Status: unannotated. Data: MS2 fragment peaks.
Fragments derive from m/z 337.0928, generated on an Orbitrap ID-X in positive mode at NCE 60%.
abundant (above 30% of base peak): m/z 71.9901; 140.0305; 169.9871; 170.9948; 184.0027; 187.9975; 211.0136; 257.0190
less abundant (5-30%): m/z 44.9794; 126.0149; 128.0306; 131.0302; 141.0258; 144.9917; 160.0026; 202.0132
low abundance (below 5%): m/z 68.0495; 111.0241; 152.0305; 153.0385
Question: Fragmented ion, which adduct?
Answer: [M+H]+
Question: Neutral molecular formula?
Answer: C15H14F2N4OS
Question: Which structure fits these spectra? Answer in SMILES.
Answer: CC(C#N)CN(C)C(=O)c1csc(Nc2cc(F)cc(F)c2)n1
